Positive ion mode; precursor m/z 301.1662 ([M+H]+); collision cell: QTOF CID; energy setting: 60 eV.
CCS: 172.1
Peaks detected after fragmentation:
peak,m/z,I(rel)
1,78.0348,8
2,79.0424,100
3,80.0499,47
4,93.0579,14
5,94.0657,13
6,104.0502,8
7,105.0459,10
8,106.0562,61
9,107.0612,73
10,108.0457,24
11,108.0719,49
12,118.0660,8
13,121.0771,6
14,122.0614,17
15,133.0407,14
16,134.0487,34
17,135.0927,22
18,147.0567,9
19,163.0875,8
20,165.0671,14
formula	C16H20N4O2
smiles	CCC(NC(=O)NCc1ccc(OC)nc1)c1ccncc1
